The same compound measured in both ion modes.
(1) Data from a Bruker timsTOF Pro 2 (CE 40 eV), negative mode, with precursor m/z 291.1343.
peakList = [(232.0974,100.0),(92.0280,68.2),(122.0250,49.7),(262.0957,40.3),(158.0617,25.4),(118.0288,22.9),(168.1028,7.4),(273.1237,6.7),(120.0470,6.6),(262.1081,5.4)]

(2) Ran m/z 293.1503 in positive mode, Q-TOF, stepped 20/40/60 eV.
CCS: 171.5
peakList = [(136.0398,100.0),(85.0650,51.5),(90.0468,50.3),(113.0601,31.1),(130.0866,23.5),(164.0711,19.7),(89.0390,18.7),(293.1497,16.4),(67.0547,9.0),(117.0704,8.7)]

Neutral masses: 292.1416 from 291.1343 as [M-H]-; 292.1430 from 293.1503 as [M+H]+.
Empirical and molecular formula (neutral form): C15H20N2O4
Which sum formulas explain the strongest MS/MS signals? from the [M+H]+ precursor, 164.0711 C9H10NO2+, 136.0398 C7H6NO2+, 130.0866 C6H12NO2+, 113.0601 C6H9O2+, 85.0650 C5H9O+
Annotation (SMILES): CCC(NC(=O)C1CCOCC1)c1cccc([N+](=O)[O-])c1
